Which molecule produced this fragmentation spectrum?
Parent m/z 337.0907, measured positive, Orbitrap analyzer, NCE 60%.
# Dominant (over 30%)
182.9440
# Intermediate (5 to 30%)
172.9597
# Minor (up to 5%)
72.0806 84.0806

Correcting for [M+H]+, the parent compound comes out at 337.0907 - 1.0073 = 336.0834 Da.
Allowing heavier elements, C16H21BrN2O fits at -0.9 ppm (RDBE 7).
Key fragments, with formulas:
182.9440 C7H4BrO+, loss of C9H18N2
72.0806 C4H10N+, loss of C12H12BrNO
Correct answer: O=C(c1cccc(Br)c1)N1CCC(N2CCCC2)CC1 with formula C16H21BrN2O
